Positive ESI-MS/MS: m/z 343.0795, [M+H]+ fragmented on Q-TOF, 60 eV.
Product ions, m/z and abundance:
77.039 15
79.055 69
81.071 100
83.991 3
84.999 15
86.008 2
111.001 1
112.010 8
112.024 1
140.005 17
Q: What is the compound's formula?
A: C14H18N2O4S2
Q: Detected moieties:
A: methoxy, thiophene
Q: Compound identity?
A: 3-(2-methanesulfonylthiophen-3-yl)-5-(3-methoxycyclohexyl)-1,2,4-oxadiazole
Q: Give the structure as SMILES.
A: COC1CCCC(c2nc(-c3ccsc3S(C)(=O)=O)no2)C1
